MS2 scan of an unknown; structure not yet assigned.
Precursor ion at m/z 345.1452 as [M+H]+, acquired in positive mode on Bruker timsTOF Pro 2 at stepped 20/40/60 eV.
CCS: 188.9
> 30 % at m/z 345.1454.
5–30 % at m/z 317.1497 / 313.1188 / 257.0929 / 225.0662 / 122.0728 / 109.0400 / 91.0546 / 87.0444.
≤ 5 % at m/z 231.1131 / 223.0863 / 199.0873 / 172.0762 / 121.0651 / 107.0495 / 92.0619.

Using [M+H]+, the arithmetic 345.1452 - 1.0073 gives 344.1379 Da for M.
Q: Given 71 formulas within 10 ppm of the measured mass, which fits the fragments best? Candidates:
C9H22FN6O5P +1.7 ppm, 79%
C18H20N2O5 +2.0 ppm, 98%
C16H22F2N2O2S +2.7 ppm, 85%
C12H21N6O4P +5.0 ppm, 95%
Fragment-based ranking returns C18H20N2O5; error = +2.0 ppm, RDBE = 10.
Proposed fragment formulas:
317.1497 C17H21N2O4+, loss of carbon monoxide (CO)
313.1188 C17H17N2O4+, loss of methanol (CH4O)
257.0929 C14H13N2O3+, loss of C4H8O2
225.0662 C13H9N2O2+, loss of C5H12O3
122.0728 C8H10O+, loss of C10H11N2O4
109.0400 C5H5N2O+, loss of C13H16O4
87.0444 C4H7O2+, loss of C14H14N2O3
Result: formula C18H20N2O5, SMILES COc1cc(C)ccc1Oc1ccc(NC(=O)C2COCCO2)cn1
